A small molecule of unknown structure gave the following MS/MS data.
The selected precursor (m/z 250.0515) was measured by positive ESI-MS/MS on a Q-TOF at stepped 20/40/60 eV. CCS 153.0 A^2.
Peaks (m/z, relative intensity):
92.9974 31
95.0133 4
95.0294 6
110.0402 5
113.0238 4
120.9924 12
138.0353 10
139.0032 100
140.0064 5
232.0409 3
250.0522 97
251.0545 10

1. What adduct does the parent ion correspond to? [M+H]+
2. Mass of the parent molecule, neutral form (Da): 249.0437
3. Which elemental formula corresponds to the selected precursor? C12H9FNO4+
4. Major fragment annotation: 139.0032 C6H3O4+, 138.0353 C7H5FNO+, 120.9924 C6HO3+, 113.0238 C5H5O3+, 110.0402 C6H5FN+, 95.0294 C6H4F+, 95.0133 C5H3O2+, 92.9974 C5HO2+
5. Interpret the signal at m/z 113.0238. C5H5O3+
6. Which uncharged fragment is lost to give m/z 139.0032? C6H6FN
7. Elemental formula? C12H8FNO4
8. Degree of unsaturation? 9
9. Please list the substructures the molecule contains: carboxylic acid; amide; benzene ring; furan; aryl fluoride
10. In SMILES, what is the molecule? O=C(O)c1coc(C(=O)Nc2cccc(F)c2)c1
11. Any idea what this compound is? 5-[(3-fluorophenyl)carbamoyl]furan-3-carboxylic acid
